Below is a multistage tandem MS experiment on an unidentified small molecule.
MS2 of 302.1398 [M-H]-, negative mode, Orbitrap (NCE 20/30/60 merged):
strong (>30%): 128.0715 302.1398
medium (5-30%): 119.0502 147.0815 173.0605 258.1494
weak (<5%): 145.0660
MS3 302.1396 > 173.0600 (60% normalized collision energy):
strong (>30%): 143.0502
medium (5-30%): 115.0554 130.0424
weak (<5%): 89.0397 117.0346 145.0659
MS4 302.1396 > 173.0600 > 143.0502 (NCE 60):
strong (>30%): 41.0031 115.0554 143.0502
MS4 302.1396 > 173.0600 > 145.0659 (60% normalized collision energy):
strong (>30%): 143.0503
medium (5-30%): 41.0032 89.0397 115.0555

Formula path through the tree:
C17H20NO4- -(C6H11NO2)-> C11H9O2- -(CH2O)-> C10H7O-
C17H20NO4- -(C6H11NO2)-> C11H9O2- -(CO)-> C10H9O-
FORMULA: C17H21NO4
SMILES: O=C(O)C1CCCN(C(=O)C2CCCc3c(O)cccc32)C1
